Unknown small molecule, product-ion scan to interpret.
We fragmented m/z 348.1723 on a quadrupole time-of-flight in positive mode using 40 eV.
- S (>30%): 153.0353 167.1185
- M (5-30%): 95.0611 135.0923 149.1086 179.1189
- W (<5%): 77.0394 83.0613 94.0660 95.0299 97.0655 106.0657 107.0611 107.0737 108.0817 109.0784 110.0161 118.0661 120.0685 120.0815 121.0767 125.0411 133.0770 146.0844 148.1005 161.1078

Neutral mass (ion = [M+H]+): 348.1723 - 1.0073 = 347.1650 Da.
Mass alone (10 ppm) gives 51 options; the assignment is C18H22FN3O3, error +1.5 ppm, RDBE 9.
Assigned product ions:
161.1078 C10H13N2+, loss of C8H10FNO3
153.0353 C8H6FO2+, loss of C10H17N3O
125.0411 C7H6FO+, loss of C11H17N3O2
97.0655 C6H9O+, loss of C12H14FN3O2
Substructure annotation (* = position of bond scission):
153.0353 *C(=O)c1cccc(OC)c1F
125.0411 *c1cccc(OC)c1F
97.0655 *CC1CCCOC1*
The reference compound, COc1cccc(C(=O)NCC2CCCOC2c2ccnn2C)c1F, has the formula C18H22FN3O3.
